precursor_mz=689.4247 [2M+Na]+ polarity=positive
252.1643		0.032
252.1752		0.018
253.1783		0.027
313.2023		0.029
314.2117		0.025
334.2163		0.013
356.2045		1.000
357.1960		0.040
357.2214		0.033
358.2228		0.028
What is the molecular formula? C17H27N5O2. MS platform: Bruker timsTOF Pro 2. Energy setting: 40 eV. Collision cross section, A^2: 252.2.
